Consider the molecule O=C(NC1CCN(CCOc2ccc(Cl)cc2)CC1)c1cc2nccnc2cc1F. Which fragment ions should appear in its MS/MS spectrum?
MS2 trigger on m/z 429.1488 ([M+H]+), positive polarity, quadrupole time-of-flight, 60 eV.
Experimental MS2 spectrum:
82.0651 29
83.0729 35
91.0544 17
96.0808 59
110.0967 14
111.1042 17
147.0356 19
175.0305 100
